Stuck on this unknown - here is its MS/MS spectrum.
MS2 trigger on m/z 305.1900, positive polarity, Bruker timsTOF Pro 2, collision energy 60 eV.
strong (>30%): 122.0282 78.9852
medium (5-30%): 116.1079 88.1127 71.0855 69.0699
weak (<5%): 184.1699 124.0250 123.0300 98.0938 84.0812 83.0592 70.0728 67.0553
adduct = [M+H]+
formula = C14H28N2O3S
smiles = CC(C)CCN(C(=O)CN(C)S(C)(=O)=O)C1CCCC1
